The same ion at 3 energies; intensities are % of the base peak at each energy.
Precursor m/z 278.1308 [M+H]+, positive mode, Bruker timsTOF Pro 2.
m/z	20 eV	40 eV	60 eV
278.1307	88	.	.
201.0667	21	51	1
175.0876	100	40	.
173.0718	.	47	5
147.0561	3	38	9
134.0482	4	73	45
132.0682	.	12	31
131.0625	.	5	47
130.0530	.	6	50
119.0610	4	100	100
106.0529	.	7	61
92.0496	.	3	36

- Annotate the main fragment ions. 201.0667 C11H9N2O2+; 132.0682 C8H8N2+; 130.0530 C8H6N2+; 106.0529 C6H6N2+
- Which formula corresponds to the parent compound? C14H16FN3O2
- SMILES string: O=C(NCCCF)c1ccc2[nH]c(=O)n(C3CC3)c2c1
